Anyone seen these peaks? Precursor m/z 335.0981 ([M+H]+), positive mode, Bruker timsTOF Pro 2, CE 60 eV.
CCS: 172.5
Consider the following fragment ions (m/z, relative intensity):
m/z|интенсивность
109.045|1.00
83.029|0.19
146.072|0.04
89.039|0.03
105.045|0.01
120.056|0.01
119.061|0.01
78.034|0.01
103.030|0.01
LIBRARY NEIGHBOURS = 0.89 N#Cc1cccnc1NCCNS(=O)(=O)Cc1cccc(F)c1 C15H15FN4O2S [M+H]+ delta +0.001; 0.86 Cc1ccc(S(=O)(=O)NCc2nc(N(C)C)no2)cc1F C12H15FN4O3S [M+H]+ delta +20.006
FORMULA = C15H15FN4O2S
FRAGMENTS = 109.045 C7H6F+
SMILES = N#Cc1cccnc1NCCNS(=O)(=O)Cc1ccccc1F
